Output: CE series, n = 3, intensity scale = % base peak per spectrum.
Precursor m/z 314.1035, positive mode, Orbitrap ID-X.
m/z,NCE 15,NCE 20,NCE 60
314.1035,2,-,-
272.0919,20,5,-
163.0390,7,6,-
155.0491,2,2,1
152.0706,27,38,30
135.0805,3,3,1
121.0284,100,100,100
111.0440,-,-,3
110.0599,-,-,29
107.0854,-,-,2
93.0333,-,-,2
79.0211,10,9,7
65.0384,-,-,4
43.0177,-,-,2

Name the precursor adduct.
[M+H]+
Key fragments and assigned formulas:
272.0919 C15H14NO4+, 152.0706 C8H10NO2+, 121.0284 C7H5O2+, 110.0599 C6H8NO+
Proposed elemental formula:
C17H15NO5
Identify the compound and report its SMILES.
CC(=O)Nc1ccc(OC(=O)c2ccccc2OC(C)=O)cc1
Compound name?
Benorilate
